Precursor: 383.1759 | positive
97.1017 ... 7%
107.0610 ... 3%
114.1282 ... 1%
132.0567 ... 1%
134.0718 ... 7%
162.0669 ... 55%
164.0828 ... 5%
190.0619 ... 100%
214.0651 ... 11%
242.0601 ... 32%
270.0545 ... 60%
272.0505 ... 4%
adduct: [M+H]+
neutral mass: 382.1675
candidate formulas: C9H26Cl2F2N10 (-0.2 ppm), C25H22N2O2 (+1.3 ppm), C17H26N4O4S (+3.0 ppm), C17H29ClF2N2OS (+7.6 ppm), C13H28ClN6O3P (+9.7 ppm); 88 CHNOPSFCl formulas within 10 ppm
formula: C17H26N4O4S
groups: amide, sulfonamide, pyrimidine
smiles: CC1CCCCC1NC(=O)Cn1cnc2c(c1=O)CCN(S(C)(=O)=O)C2
instrument: Bruker timsTOF Pro 2
collision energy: 40 eV
ccs: 198.6
